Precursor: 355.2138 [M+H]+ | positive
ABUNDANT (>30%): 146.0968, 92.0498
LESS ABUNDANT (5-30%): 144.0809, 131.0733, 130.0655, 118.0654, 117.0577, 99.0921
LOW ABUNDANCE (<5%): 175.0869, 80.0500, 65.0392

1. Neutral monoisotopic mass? 354.2056
2. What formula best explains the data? C20H26N4O2
3. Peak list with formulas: 146.0968 C10H12N+; 144.0809 C10H10N+; 131.0733 C9H9N+; 130.0655 C9H8N+; 118.0654 C8H8N+; 117.0577 C8H7N+; 99.0921 C5H11N2+; 92.0498 C6H6N+
4. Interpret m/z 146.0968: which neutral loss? C10H15N3O2
5. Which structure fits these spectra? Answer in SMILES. Cc1cc(CN2CCN(C(=O)C3(c4cccnc4)CCCC3)CC2)no1
6. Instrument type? Bruker timsTOF Pro 2
7. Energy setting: 60 eV
8. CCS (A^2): 181.3
